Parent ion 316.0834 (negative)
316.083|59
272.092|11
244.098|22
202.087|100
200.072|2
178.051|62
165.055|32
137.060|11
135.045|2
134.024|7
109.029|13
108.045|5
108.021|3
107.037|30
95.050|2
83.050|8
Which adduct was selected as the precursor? [M-H]-. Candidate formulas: C12H11F4N5O (+2.2 ppm), C16H15NO6 (+2.3 ppm), C7H14F3N7O2S (+7.9 ppm); 53 CHNOPSFCl formulas within 10 ppm. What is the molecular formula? C16H15NO6. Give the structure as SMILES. Cc1cc(CNC(=O)C2COc3ccccc3O2)oc1C(=O)O. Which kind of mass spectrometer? Bruker timsTOF Pro 2. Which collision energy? 20 eV. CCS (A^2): 168.2.
